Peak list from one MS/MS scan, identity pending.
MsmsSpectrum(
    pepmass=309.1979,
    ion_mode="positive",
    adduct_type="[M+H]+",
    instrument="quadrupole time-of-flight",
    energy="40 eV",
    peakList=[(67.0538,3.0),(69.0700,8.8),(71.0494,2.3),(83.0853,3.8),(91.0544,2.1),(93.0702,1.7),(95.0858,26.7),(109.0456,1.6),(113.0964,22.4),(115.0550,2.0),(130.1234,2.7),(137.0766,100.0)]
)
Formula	C17H25FN2O2
Smiles	Cc1cc(CNC(=O)NC(C)C2CCOCC2)cc(C)c1F
